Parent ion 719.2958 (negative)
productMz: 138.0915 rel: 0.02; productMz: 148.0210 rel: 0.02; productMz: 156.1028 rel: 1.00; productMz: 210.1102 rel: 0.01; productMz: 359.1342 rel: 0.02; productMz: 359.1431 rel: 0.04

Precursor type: [2M-H]-. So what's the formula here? C19H24N2O3S. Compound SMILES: O=C(O)CCC1CCCCN1C(=O)CCCc1nc2ccccc2s1. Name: 3-{1-[4-(1,3-benzothiazol-2-yl)butanoyl]piperidin-2-yl}propanoic acid. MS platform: Bruker timsTOF Pro 2. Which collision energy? 60 eV. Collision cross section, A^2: 262.3.
